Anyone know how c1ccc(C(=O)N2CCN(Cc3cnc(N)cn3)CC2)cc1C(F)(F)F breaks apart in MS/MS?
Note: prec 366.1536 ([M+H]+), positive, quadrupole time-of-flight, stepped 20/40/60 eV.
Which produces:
# mz|INTENSITY|assignment
108.0560|100|C5H6N3+
81.0448|30|C4H5N2+
366.1539|15|C17H19F3N5O+
259.1058|11|C12H14F3N2O+
173.0221|7|C8H4F3O+
145.0267|2|C7H4F3+
CCS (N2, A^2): 190.2
